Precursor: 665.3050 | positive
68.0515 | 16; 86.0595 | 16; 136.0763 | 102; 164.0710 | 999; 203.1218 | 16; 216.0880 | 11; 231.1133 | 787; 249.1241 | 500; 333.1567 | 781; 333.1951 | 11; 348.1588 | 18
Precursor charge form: [2M+H]+. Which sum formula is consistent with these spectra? C16H20N4O4. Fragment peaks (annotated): 249.1241 C13H17N2O3+; 231.1133 C13H15N2O2+; 164.0710 C9H10NO2+. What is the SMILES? Cc1noc(C2CC(O)CN2C(=O)c2cc(O)nc(C(C)C)c2)n1. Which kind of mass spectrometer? Bruker timsTOF Pro 2. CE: 60 eV. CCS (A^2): 251.7.
